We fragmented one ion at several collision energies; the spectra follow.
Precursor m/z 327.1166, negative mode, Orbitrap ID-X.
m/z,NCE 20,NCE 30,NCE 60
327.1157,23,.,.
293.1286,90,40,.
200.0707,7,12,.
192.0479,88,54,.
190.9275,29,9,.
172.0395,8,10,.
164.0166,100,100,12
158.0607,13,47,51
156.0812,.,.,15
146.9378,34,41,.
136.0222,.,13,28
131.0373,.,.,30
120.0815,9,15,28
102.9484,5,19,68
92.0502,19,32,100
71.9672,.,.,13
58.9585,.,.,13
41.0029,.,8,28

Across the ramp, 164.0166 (C8H6NOS-) is the base peak at the low end and 92.0502 (C6H6N-) at the high end.
adduct: [M-H]-
fragments: 192.0479 C10H10NOS-; 164.0166 C8H6NOS-; 136.0222 C7H6NS-; 131.0373 C8H5NO-; 120.0815 C8H10N-; 92.0502 C6H6N-; 71.9672 C2OS-; 41.0029 C2HO-
formula: C18H20N2O2S
smiles: Cc1ccc(NC(=O)CSCC(=O)Nc2ccccc2)c(C)c1
